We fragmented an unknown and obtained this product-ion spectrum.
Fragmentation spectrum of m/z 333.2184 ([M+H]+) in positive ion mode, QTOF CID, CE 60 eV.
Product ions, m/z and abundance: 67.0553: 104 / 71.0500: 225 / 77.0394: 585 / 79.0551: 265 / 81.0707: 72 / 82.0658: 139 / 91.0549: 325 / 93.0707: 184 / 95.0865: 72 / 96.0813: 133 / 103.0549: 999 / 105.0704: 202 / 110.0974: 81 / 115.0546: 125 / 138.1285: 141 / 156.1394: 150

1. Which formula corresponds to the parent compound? C19H28N2O3
2. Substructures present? methoxy; urea; benzene ring; piperidine
3. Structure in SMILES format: COCC(NC(=O)N1CCC(C2CCCO2)CC1)c1ccccc1
